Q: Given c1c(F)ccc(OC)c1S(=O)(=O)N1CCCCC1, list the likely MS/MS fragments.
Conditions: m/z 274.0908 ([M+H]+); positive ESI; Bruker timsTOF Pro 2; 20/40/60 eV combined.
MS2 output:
dominant, >30%: 84.081 [C5H10N+] 189.002 [C7H6FO3S+] 274.091 [C12H17FNO3S+] | intermediate, 5-30%: 75.023 [C6H3+] 95.030 [C6H4F+] 97.045 [C6H6F+] | minor, <5%: 77.039 141.036
CCS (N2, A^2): 151.6
